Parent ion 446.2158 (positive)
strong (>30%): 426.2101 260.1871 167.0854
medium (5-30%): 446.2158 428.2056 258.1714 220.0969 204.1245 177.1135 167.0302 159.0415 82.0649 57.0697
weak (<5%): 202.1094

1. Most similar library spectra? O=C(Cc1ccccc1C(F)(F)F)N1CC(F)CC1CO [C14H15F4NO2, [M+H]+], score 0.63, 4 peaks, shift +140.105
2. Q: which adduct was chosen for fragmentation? [M+H]+
3. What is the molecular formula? C23H26F3N5O
4. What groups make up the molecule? amide; benzene ring; piperidine; trifluoromethyl
5. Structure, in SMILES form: CC(C)(C)c1ccc2nnc(C3CCN(C(=O)Cc4cccc(C(F)(F)F)c4)CC3)n2n1
6. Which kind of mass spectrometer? Orbitrap ID-X
7. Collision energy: NCE 45
